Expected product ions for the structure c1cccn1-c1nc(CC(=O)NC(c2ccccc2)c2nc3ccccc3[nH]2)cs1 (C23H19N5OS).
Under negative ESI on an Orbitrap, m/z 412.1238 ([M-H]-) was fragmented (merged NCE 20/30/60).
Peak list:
57.9752 [3.4] 117.0453 [29.0] 138.9964 [5.7] 206.0839 [35.2] 222.1028 [100.0] 345.0818 [4.7] 412.1248 [5.8]
